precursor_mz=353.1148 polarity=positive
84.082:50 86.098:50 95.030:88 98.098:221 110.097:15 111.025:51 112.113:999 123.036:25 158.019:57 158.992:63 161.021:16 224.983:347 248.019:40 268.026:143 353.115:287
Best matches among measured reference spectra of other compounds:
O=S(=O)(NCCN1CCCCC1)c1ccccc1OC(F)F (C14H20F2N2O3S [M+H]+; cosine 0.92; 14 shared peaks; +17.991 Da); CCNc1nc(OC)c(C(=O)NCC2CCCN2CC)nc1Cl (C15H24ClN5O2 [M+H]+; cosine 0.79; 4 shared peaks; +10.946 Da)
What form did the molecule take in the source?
[M+H]+
Monoisotopic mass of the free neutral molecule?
352.1068
Candidate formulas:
C11H20F4N2O4S (-1.3 ppm), C14H19F3N2O3S (+1.9 ppm), C10H18F5N4O2P (-3.5 ppm), C12H16F4N6S (-5.1 ppm), C14H17ClN6O3 (+7.0 ppm); 104 CHNOPSFCl formulas within 10 ppm
Which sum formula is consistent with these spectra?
C14H19F3N2O3S
Neutral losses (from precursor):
C5H11N (piperidine) to 268.026
Which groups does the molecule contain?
tertiary amine, sulfonamide, benzene ring, piperidine, trifluoromethyl
Molecular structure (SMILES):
O=S(=O)(NCCN1CCCCC1)c1ccccc1OC(F)(F)F
Instrument:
Bruker timsTOF Pro 2
CE:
40 eV
Collision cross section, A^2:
169.5
